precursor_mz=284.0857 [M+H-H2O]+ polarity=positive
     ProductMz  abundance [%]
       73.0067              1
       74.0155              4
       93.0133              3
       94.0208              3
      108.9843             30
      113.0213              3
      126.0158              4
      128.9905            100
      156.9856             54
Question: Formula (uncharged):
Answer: C14H17ClFNO3
Question: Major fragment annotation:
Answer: 156.9856 C7H3ClFO+; 128.9905 C6H3ClF+; 108.9843 C6H2Cl+; 74.0155 C6H2+
Question: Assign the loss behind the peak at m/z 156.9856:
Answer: C7H13NO
Question: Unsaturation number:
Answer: 6
Question: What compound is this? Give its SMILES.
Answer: CCC(CC)(CNC(=O)c1cc(Cl)ccc1F)C(=O)O
Question: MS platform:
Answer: Bruker timsTOF Pro 2
Question: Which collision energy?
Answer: 60 eV
Question: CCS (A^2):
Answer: 165.4
